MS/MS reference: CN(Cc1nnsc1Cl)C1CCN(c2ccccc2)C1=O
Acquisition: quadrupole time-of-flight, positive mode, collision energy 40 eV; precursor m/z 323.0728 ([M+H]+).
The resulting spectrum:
[68.9803,11]; [72.0814,9]; [77.0390,5]; [78.9411,15]; [94.0655,16]; [100.0219,5]; [104.0496,19]; [104.9563,100]; [106.0656,96]; [106.9721,8]; [112.0222,7]; [120.0811,6]; [132.0451,5]; [132.0812,13]; [140.0535,8]; [158.0605,6]; [160.0761,27]; [173.1082,8]; [175.1237,10]; [203.1185,9]
CCS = 171.1
